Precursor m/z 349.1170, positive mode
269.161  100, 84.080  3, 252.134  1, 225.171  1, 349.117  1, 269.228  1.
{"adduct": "[M+H]+", "neutral_mass": "348.1104", "formula": "C12H20N4O6S", "class": "Carboxylic acids and derivatives", "smiles": "O=C(NC1CCNCC1)C1CCC2CN1C(=O)N2OS(=O)(=O)O", "name": "Relebactam", "instrument": "Orbitrap ID-X", "collision_energy": "NCE 20%"}
